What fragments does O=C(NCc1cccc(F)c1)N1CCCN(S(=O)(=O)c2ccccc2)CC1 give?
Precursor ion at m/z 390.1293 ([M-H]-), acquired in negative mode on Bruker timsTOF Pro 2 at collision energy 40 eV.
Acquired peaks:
239.086 100 C11H15N2O2S-
156.014 23
141.002 23 C6H5O2S-
182.027 22 C8H8NO2S-
156.009 12
182.032 8
63.962 3 O2S-
